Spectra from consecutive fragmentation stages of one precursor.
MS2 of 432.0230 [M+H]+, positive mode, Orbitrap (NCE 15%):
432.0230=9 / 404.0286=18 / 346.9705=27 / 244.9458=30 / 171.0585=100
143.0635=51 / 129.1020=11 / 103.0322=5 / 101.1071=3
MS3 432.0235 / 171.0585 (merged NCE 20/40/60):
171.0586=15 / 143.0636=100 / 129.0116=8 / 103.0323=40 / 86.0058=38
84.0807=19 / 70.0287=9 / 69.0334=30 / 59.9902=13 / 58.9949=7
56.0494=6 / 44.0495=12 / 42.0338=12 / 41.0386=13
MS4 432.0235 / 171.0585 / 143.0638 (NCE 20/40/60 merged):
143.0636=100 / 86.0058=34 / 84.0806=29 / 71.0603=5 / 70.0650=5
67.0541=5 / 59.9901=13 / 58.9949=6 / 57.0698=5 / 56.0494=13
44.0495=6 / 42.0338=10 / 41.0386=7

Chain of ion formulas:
C15H19IN3O2S+, minus C8H8INO gives C7H11N2OS+, minus CO gives C6H11N2S+
Formula: C15H18IN3O2S
Smiles: C1CN(C(=S)NC(=O)c2ccc(C)c(I)c2)C(CC)C(=O)N1
